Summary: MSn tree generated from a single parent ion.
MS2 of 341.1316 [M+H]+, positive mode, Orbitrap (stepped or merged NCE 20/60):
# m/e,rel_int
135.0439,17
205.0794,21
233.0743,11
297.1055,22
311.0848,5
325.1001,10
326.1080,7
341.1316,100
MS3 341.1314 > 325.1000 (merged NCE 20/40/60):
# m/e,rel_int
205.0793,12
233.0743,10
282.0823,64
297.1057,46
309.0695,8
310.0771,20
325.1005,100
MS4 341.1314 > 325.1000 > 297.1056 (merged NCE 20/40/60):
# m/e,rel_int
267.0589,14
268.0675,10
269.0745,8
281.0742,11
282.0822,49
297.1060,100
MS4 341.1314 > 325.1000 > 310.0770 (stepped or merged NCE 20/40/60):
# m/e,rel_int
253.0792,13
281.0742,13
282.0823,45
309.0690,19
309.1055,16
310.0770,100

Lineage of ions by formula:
C19H21N2O2S+ -(CH4)-> C18H17N2O2S+ -(CO)-> C17H17N2OS+
C19H21N2O2S+ -(CH4)-> C18H17N2O2S+ -(CH3)-> C17H14N2O2S+
Formula	C19H20N2O2S
Smiles	CCc1c(C)nc2sc(C(=O)c3ccc(OC)cc3)c(N)c2c1C
Name	(3-amino-5-ethyl-4,6-dimethylthieno[2,3-b]pyridin-2-yl)(4-methoxyphenyl)methanone
